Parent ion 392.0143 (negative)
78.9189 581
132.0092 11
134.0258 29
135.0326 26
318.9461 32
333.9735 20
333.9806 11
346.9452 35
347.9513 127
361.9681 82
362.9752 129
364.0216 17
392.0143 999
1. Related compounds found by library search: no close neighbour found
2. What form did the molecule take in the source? [M-H]-
3. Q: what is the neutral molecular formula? C17H16BrNO5
4. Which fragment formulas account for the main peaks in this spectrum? 362.9752 C15H10BrNO5-, 361.9681 C15H9BrNO5-, 347.9513 C14H7BrNO5-, 346.9452 C14H6BrNO5-, 78.9189 Br-
5. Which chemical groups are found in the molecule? amide; methoxy; benzene ring; aryl bromide
6. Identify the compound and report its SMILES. CCOc1c(Br)cc(C(=O)Nc2ccc3c(c2)OCO3)cc1OC
7. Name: N-(1,3-dioxaindan-5-yl)-3-bromo-4-ethoxy-5-methoxybenzamide
8. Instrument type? Bruker timsTOF Pro 2
9. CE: stepped 20/40/60 eV
10. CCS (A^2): 188.4
